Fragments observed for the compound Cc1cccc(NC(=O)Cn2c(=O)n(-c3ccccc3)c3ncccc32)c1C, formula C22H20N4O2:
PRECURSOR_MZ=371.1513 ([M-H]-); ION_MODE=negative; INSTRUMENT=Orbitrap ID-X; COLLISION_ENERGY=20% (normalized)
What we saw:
224.0819   100
371.1501   59
335.1311   14
210.0662   10
308.1218   7
194.0716   6
327.1604   6
